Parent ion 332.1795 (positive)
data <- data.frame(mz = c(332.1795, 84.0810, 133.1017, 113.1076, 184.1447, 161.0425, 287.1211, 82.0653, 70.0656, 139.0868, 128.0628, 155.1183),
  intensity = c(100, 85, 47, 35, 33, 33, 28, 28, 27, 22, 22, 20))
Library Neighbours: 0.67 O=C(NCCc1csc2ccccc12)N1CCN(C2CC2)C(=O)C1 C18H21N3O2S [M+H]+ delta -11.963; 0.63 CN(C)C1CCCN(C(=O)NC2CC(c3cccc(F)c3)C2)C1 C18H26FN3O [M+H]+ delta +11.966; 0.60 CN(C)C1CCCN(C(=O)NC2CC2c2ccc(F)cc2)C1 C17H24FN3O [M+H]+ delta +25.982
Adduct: [M+H]+
Candidate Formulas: C10H27ClFN7S (+0.3 ppm), C18H25N3OS (+1.2 ppm), C15H26FN3O2S (-2.3 ppm), C11H22FN9S (+5.8 ppm); 36 CHNOPSFCl formulas within 10 ppm
Formula: C18H25N3OS
Fragments: 287.1211 C16H19N2OS+, 184.1447 C9H18N3O+, 161.0425 C10H9S+, 113.1076 C6H13N2+, 84.0810 C5H10N+
Smiles: CCNC(=O)N1CCC(NCCc2csc3ccccc23)CC1
Name: 4-{[2-(1-benzothiophen-3-yl)ethyl]amino}-N-ethylpiperidine-1-carboxamide
Instrument: Bruker timsTOF Pro 2
Collision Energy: stepped 20/40/60 eV
Ccs: 177.4
